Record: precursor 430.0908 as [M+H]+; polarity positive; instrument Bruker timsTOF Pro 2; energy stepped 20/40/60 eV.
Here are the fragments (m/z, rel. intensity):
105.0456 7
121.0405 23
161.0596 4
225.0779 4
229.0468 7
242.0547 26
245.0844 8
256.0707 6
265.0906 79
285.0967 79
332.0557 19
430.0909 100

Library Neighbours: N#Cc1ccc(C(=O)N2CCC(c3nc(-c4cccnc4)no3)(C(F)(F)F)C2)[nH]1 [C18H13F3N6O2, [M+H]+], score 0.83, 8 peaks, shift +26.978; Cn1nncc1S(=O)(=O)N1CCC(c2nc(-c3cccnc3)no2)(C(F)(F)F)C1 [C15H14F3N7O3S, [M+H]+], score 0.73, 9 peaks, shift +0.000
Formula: C15H14F3N7O3S
Groups: sulfonamide; pyridine; pyrrolidine; trifluoromethyl
Smiles: Cn1nncc1S(=O)(=O)N1CCC(c2nc(-c3ccncc3)no2)(C(F)(F)F)C1
